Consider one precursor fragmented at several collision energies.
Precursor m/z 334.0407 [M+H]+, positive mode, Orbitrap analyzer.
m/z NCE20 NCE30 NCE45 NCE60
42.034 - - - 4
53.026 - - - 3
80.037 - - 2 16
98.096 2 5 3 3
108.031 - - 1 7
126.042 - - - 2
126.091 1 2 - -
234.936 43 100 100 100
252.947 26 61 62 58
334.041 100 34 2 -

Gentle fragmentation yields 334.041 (C11H17IN3O+) as the main ion, while stronger fragmentation makes 234.936 (C5H4IN2O+) the main ion.
Q: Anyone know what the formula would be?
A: C11H16IN3O
Q: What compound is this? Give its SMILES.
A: C1CCN(C(=O)c2nn(C)cc2I)CC1C
